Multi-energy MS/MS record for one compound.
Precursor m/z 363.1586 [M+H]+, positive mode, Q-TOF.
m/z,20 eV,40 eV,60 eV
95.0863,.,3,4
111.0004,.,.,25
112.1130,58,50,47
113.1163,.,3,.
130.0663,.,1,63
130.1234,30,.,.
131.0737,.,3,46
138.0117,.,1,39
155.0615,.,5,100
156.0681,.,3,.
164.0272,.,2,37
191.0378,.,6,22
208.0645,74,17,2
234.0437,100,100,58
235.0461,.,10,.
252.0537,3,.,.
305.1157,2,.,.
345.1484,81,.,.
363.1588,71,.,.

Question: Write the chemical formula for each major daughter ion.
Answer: 345.1484 C18H22ClN4O+, 234.0437 C11H9ClN3O+, 208.0645 C10H11ClN3+, 191.0378 C10H8ClN2+, 130.1234 C7H16NO+, 112.1130 C7H14N+, 111.0004 C6H4Cl+
Question: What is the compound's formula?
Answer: C18H23ClN4O2
Question: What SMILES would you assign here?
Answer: Cc1cn(-c2ccccc2Cl)nc1NC(=O)N(CC(C)(C)O)C1CC1
